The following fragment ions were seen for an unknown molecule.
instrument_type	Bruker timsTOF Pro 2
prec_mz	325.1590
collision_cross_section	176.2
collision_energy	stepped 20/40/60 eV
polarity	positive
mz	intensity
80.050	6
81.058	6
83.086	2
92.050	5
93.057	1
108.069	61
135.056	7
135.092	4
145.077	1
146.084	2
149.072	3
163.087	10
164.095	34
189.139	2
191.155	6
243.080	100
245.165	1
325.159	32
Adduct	[M+H]+
Formula	C16H24N2O3S
Rdbe	6
Smiles	Cc1ccn(C(=O)C(C)S(C)(=O)=O)c(=NC2CCCCC2)c1
